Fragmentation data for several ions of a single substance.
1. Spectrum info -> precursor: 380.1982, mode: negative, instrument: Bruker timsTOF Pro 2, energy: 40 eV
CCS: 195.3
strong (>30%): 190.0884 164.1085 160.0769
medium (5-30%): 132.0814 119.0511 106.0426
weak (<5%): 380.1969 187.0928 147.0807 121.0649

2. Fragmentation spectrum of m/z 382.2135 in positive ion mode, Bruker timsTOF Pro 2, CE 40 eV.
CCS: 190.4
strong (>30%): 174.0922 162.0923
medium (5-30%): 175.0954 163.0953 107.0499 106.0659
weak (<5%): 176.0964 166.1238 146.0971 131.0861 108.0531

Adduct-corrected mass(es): 381.2055 from 380.1982 as [M-H]-; 381.2062 from 382.2135 as [M+H]+.
1. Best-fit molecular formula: C22H27N3O3
2. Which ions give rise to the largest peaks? from the [M-H]- precursor, 190.0884 C11H12NO2-; 164.1085 C10H14NO-; 160.0769 C10H10NO-; 132.0814 C9H10N-; 119.0511 C8H7O-
3. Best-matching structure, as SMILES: CC(CCc1ccc(O)cc1)NC(=O)NCc1ccc(N2CCCC2=O)cc1
